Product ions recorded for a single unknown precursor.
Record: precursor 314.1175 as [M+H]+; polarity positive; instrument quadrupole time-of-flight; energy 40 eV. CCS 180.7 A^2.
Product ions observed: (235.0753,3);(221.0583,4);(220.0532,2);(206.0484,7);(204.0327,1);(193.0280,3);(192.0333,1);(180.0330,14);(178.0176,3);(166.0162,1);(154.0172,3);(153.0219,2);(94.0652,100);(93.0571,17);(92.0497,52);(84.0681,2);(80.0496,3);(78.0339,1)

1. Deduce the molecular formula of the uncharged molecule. C16H16ClN5
2. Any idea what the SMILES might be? N#Cc1cnc(N2CCN(Cc3cccnc3)CC2)c(Cl)c1
